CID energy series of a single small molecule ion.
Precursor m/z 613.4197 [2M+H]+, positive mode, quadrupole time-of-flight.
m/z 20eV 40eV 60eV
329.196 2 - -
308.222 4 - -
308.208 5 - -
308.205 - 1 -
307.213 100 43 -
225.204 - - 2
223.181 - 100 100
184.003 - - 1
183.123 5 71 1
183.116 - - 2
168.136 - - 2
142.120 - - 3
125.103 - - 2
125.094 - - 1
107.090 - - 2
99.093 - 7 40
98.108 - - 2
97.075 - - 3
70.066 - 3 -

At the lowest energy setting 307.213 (C16H27N4O2+) is the base peak; at the highest, 223.181 (C13H23N2O+) is.
1. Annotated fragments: 307.213 C16H27N4O2+; 223.181 C13H23N2O+; 183.123 C8H15N4O+; 99.093 C5H11N2+
2. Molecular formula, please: C16H26N4O2
3. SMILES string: Cc1nnc(CN2CCN(C(=O)CCC3CCCC3)CC2)o1
